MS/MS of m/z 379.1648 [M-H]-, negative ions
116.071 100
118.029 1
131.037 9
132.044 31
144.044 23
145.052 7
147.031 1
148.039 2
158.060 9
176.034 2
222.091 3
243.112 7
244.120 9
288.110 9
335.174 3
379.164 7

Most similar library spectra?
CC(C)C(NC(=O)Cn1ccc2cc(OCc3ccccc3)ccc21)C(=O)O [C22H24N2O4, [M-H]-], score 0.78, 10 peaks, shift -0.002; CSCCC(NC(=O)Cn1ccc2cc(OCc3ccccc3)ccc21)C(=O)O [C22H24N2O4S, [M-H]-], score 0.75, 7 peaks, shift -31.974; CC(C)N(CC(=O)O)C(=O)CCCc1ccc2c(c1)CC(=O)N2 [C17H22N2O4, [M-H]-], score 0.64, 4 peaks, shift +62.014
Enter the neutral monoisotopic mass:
380.1736
Formulas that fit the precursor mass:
C16H33N2O2PS2 (-0.1 ppm), C10H24F4N8OS (-2.4 ppm), C22H24N2O4 (-4.0 ppm); 43 CHNOPSFCl formulas within 5 ppm
Proposed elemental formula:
C22H24N2O4
Annotate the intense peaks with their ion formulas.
288.110 C15H16N2O4-, 244.120 C14H16N2O2-, 243.112 C14H15N2O2-, 158.060 C10H8NO-, 144.044 C9H6NO-, 132.044 C8H6NO-, 131.037 C8H5NO-, 116.071 C5H10NO2-
Seeing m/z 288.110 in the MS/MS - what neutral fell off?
C7H7
Structural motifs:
carboxylic acid, amide, benzene ring, indole
Output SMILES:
CC(C)C(NC(=O)Cn1ccc2ccc(OCc3ccccc3)cc21)C(=O)O
Which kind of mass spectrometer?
Orbitrap ID-X
CE:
NCE 30%
